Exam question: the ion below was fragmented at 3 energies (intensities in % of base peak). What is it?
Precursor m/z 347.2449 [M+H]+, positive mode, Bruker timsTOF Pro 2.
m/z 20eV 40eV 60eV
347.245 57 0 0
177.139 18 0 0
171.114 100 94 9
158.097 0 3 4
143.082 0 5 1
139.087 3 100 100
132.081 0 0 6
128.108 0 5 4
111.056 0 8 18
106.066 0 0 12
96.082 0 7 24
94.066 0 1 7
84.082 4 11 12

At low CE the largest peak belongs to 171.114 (C8H15N2O2+); by high CE, 139.087 (C7H11N2O+) is largest.
1. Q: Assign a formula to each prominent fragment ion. 177.139 C11H17N2+; 171.114 C8H15N2O2+; 139.087 C7H11N2O+; 111.056 C5H7N2O+; 106.066 C7H8N+; 96.082 C6H10N+; 84.082 C5H10N+
2. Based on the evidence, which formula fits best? C19H30N4O2
3. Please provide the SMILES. COCCN1CCC(NC(=O)N2CCCC(Nc3ccccc3)C2)C1
